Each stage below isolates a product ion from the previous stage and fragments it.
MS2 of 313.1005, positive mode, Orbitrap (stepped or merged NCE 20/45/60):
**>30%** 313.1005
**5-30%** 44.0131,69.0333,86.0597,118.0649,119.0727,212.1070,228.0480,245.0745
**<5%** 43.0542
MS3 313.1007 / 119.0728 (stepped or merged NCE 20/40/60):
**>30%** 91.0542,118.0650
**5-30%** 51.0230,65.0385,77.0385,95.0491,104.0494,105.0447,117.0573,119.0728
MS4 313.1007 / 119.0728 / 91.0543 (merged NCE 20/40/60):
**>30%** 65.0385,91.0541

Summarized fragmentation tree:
C17H17N2O2S+, minus C9H8NO2S gives C8H9N+, minus CH2N gives C7H7+
Adduct: [M+H]+
Formula: C17H16N2O2S
Smiles: CC1CC(=O)NC(=S)N1c1ccc(Oc2ccccc2)cc1
